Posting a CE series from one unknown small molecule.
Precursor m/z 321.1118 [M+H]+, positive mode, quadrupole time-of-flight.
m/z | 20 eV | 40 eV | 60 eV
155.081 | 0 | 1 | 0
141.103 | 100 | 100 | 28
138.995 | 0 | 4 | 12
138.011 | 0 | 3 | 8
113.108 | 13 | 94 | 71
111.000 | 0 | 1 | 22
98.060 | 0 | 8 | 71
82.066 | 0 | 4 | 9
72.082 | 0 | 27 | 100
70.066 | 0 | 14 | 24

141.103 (C7H13N2O+) dominates at low energy and 72.082 (C4H10N+) at high energy.
Q: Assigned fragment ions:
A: 141.103 C7H13N2O+; 113.108 C6H13N2+; 111.000 C6H4Cl+; 98.060 C5H8NO+; 72.082 C4H10N+; 70.066 C4H8N+
Q: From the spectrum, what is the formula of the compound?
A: C15H17ClN4O2
Q: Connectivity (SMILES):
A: Clc1cccc(-c2nc(CN(C)C3CCN(C)C3=O)no2)c1
